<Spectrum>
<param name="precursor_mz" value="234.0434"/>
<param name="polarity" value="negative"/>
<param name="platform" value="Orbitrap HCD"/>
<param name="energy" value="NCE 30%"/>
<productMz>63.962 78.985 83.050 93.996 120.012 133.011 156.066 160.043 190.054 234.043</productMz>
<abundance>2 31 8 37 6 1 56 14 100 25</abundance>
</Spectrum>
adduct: [M-H]-
formula: C8H13NO5S
smiles: C12(C(=O)O)COCC1CN(S(C)(=O)=O)C2
